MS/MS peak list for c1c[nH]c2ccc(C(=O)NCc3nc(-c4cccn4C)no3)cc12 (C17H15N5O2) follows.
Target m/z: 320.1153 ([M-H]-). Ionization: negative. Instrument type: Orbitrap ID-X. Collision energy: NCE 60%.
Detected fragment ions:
# > 30 %
41.998 [CNO-],116.050 [C8H6N-],120.056 [C6H6N3-],141.045 [C9H5N2-],155.061 [C10H7N2-],171.055 [C10H7N2O-]
# 5–30 %
105.032 [C5H3N3-],105.045
